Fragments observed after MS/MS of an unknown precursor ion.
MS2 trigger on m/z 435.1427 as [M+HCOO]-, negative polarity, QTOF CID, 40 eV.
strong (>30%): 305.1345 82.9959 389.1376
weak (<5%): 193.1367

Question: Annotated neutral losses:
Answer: CH2O2 (formic acid from the adduct) to 389.1376
Question: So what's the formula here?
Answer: C20H26N2O2S2
Question: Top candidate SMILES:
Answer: CC1(C)CC(NC(=O)c2cccs2)CC(C)(CNC(=O)c2cccs2)C1
Question: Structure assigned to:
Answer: N-{[1,3,3-trimethyl-5-(thiophene-2-amido)cyclohexyl]methyl}thiophene-2-carboxamide
